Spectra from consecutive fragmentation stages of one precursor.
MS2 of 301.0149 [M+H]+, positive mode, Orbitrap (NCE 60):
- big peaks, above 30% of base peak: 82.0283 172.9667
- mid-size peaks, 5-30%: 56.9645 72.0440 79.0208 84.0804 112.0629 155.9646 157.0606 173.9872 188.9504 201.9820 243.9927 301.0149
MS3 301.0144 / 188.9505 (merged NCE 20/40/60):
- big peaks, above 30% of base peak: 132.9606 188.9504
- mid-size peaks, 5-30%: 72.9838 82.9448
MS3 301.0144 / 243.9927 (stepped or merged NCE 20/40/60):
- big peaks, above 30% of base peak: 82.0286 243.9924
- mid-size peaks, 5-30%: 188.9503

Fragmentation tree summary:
C12H11Cl2N2O3+, minus C2H3NO gives C10H8Cl2NO2+
What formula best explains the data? C12H10Cl2N2O3. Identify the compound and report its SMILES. Cn1c(Oc2cccc(Cl)c2Cl)cc(=O)n(C)c1=O.
